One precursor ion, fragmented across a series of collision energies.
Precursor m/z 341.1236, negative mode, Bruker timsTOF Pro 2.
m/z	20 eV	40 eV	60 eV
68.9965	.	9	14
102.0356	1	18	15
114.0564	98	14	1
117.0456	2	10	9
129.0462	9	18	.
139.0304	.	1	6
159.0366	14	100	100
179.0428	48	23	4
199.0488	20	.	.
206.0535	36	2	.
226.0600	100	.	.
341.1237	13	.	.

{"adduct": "[M-H]-", "fragments": "226.0600 C10H7F3N3-; 206.0535 C10H6F2N3-; 114.0564 C5H8NO2-; 68.9965 CF3-", "formula": "C15H17F3N4O2", "smiles": "CC(C)(CO)NC(=O)Nc1cnn(-c2ccccc2)c1C(F)(F)F"}
